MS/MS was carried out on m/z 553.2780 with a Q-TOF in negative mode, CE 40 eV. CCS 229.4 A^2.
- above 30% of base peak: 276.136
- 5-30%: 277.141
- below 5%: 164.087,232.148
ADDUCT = [2M-H]-
FORMULA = C14H19N3O3
PRECURSOR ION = C28H37N6O6-
FRAGMENTS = 276.136 C14H18N3O3-
SMILES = C12CC(C(=O)O)CC1C(NC(=O)c1nn(C)cc1C)C2
NAME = rac-(1R,5R,6S)-6-(1,4-dimethyl-1H-pyrazole-3-amido)bicyclo[3.2.0]heptane-3-carboxylic acid
